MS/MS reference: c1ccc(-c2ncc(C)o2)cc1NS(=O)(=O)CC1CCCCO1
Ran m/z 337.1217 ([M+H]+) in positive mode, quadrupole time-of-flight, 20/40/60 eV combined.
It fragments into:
174.0792|100 (C10H10N2O+); 337.1219|65 (C16H21N2O4S+); 147.0682|30; 131.0607|30 (C8H7N2+); 81.0701|15 (C6H9+); 159.0554|11 (C9H7N2O+); 104.0497|7; 273.1598|7
Ion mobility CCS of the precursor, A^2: 183.7
